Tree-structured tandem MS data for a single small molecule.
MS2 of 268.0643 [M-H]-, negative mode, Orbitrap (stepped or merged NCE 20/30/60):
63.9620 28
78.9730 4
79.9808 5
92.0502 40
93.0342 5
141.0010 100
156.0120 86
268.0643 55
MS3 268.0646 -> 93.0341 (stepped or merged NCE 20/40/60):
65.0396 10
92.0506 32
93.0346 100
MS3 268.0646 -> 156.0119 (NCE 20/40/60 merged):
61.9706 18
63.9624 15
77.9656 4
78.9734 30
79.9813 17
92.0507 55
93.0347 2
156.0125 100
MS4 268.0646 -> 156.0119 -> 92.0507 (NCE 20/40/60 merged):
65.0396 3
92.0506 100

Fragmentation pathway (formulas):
C12H14NO4S- -(C6H9NO3S)-> C6H5O-
C12H14NO4S- -(C6H8O2)-> C6H6NO2S- -(O2S)-> C6H6N-
1. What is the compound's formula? C12H15NO4S
2. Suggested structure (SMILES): O=C(O)C1(NS(=O)(=O)c2ccccc2)CCCC1
